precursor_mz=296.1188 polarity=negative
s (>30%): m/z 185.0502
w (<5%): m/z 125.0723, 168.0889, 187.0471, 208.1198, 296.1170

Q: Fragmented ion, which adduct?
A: [M-H]-
Q: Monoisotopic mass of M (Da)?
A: 297.1259
Q: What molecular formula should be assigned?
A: C12H19N5O2S
Q: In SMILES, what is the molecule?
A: C=CCNC(=O)C(C)Sc1nnnn1C1CCOCC1
Q: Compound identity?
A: 2-{[1-(oxan-4-yl)-1H-1,2,3,4-tetrazol-5-yl]sulfanyl}-N-(prop-2-en-1-yl)propanamide
Q: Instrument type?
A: Bruker timsTOF Pro 2
Q: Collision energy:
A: 20 eV
Q: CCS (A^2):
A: 162.7
